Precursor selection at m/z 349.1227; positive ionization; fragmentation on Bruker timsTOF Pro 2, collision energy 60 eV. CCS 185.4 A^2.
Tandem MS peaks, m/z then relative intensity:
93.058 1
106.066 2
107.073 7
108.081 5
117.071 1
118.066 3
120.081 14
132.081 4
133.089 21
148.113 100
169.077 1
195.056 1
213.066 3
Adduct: [M+H]+
Neutral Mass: 348.1144
Formula: C17H20N2O4S
Rdbe: 9
Smiles: c1(C(=O)O)ccnc(S(=O)(=O)N(C)c2ccc(C(C)(C)C)cc2)c1
